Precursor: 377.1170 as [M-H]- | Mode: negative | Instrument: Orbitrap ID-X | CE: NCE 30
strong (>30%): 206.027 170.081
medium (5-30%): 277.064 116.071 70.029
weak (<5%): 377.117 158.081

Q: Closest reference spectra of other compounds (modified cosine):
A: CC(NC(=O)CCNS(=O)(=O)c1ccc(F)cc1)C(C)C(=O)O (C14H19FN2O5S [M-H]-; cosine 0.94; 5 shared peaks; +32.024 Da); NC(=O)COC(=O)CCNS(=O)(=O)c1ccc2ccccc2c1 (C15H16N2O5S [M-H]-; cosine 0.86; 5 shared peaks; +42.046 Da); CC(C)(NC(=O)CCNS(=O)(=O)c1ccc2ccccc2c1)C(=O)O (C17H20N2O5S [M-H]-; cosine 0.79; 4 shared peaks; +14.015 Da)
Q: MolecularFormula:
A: C18H22N2O5S
Q: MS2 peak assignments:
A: 277.064 C13H13N2O3S-, 206.027 C10H8NO2S-, 170.081 C8H12NO3-, 116.071 C5H10NO2-, 70.029 C3H4NO-
Q: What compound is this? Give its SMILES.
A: CC(C)(CNC(=O)CCNS(=O)(=O)c1ccc2ccccc2c1)C(=O)O
Q: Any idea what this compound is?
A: 2,2-dimethyl-3-[3-(naphthalene-2-sulfonamido)propanamido]propanoic acid
